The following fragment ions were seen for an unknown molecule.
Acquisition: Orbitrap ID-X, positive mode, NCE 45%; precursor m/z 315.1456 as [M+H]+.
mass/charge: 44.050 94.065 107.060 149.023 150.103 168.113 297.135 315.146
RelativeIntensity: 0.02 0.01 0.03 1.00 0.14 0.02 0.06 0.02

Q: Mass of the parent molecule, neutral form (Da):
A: 314.1379
Q: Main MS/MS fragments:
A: 297.135 C16H17N4O2+; 150.103 C8H12N3+; 149.023 C8H5O3+
Q: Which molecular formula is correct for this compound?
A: C16H18N4O3
Q: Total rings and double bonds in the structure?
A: 10
Q: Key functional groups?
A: amide, benzene ring, pyrimidine
Q: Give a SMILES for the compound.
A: Cc1cc(N(C)C)nc(CNC(=O)c2ccc3c(c2)OCO3)n1
